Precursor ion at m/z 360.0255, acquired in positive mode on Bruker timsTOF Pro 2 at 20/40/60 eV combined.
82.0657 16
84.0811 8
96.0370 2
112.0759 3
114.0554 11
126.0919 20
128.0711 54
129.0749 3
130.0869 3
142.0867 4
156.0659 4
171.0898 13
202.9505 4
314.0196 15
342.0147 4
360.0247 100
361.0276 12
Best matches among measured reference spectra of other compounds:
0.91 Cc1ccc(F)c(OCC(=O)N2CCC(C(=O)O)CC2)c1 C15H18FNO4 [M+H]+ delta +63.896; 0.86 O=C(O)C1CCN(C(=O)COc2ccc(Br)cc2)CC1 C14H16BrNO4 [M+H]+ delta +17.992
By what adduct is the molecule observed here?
[M+H]+
What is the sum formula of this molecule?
C14H15BrFNO4
What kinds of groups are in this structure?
carboxylic acid; amide; benzene ring; piperidine; aryl fluoride; aryl bromide
Compound:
1-[2-(4-bromo-2-fluorophenoxy)acetyl]piperidine-4-carboxylic acid
Molecular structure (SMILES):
O=C(O)C1CCN(C(=O)COc2ccc(Br)cc2F)CC1
